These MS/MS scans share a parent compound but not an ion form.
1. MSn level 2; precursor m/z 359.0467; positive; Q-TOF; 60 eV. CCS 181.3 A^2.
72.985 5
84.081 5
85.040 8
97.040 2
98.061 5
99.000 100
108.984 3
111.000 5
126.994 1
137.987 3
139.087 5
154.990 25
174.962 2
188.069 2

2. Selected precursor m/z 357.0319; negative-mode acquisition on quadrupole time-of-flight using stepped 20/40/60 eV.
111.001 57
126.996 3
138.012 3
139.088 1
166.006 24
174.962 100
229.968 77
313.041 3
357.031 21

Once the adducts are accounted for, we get 358.0394 from 359.0467 as [M+H]+; 358.0392 from 357.0319 as [M-H]-.
{"formula": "C14H15ClN2O5S", "fragments": "from the [M-H]- precursor, 229.968 C8H5ClNO3S-; 174.962 C6H4ClO2S-; 126.996 C6H4ClO-; 111.001 C6H4Cl-", "smiles": "O=C(O)c1ccc(S(=O)(=O)N2CC(=O)N(CC3CC3)C2)c(Cl)c1"}
